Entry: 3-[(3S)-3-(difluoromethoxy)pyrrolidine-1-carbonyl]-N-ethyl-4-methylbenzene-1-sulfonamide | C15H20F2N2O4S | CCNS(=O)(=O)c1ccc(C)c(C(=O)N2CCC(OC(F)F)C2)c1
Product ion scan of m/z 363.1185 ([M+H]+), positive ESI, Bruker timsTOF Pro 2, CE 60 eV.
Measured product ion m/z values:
BEGIN PEAKS
[65.0389,7]
[77.0386,16] (C6H5+)
[79.0538,12]
[89.0386,100] (C7H5+)
[91.0543,68] (C7H7+)
[106.0418,9]
[106.0653,31] (C7H8N+)
[107.0496,14]
[118.0417,14] (C8H6O+)
[119.0497,43] (C8H7O+)
[119.0731,8] (C8H9N+)
[134.0971,44]
[143.0732,9] (C10H9N+)
END PEAKS
Ion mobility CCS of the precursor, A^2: 184.1
